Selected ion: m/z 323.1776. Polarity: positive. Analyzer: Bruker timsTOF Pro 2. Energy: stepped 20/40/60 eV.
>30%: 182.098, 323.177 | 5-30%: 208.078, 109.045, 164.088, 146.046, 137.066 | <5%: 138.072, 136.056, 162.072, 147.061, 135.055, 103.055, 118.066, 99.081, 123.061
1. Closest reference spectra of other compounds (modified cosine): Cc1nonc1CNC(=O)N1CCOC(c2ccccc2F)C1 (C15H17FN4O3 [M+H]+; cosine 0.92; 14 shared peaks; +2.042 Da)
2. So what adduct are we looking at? [M+H]+
3. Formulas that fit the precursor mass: C12H27ClN6S (-1.0 ppm), C17H23FN2O3 (+3.3 ppm), C25H22 (-5.7 ppm); 30 CHNOPSFCl formulas within 10 ppm
4. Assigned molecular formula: C17H23FN2O3
5. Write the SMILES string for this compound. O=C(NCC1CCOCC1)N1CCOC(c2cccc(F)c2)C1
